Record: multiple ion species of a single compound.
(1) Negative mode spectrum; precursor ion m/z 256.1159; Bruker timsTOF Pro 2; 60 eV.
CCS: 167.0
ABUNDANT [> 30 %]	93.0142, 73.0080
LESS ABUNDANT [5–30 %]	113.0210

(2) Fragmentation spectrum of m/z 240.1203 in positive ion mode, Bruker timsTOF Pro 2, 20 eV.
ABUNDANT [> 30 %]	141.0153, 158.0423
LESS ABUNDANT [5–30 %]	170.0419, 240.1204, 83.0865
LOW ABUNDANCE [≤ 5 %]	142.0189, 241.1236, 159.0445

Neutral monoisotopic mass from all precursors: 257.1232 from 256.1159 as [M-H]-, 257.1236 from 240.1203 as [M+H-H2O]+.
1. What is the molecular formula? C13H17F2NO2
2. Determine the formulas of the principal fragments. from the [M+H-H2O]+ precursor, 170.0419 C8H6F2NO+; 158.0423 C7H6F2NO+; 141.0153 C7H3F2O+; 83.0865 C6H11+
3. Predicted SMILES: C(C)(C)C(C)(O)CNC(=O)c1ccc(F)c(F)c1
4. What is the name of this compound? 3,4-difluoro-N-(2-hydroxy-2,3-dimethylbutyl)benzamide
